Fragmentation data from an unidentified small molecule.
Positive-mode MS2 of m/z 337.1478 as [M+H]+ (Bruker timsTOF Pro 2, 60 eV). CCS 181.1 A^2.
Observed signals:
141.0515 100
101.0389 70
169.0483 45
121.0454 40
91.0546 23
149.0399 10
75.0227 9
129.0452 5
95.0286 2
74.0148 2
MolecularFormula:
C16H18F2N4O2
Annotation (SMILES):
CC(F)(F)c1ccc(C(=O)N2CCCC(c3nc(=O)[nH][nH]3)C2)cc1
